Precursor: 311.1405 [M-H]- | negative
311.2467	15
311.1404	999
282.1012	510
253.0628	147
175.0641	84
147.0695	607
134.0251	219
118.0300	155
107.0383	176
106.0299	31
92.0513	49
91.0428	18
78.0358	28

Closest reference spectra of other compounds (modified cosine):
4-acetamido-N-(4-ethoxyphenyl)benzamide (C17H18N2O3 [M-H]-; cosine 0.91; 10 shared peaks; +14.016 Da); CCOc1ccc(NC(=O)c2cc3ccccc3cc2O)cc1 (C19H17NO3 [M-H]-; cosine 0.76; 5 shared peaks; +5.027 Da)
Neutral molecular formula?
C18H20N2O3
RDBE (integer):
10
Please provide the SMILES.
CCOc1ccc(NC(=O)c2ccc(NC(=O)CC)cc2)cc1
MS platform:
Bruker timsTOF Pro 2
Collision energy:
20/40/60 eV combined
Collision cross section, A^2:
188.5
